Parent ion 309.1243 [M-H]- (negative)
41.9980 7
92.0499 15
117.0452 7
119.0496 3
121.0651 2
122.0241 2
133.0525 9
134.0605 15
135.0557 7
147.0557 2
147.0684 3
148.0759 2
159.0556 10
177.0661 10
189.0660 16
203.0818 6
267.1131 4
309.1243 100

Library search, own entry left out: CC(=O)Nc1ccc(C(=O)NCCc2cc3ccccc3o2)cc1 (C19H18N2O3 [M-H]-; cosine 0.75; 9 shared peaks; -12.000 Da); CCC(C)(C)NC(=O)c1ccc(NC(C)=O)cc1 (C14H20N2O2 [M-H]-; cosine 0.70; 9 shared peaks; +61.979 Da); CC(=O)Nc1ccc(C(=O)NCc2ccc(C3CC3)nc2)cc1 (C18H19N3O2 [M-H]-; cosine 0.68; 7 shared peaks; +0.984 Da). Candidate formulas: C18H18N2O3 (-0.5 ppm), C11H18N8OS (-2.7 ppm), C11H15FN8O2 (+4.4 ppm); 20 CHNOPSFCl formulas within 5 ppm. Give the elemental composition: C18H18N2O3. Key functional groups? amide, benzene ring. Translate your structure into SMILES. CC(=O)Nc1ccc(C(=O)NCC2COc3ccccc32)cc1. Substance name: N-[(2,3-dihydro-1-benzofuran-3-yl)methyl]-4-acetamidobenzamide. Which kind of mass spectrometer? Orbitrap ID-X. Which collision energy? NCE 20/45/60 merged.
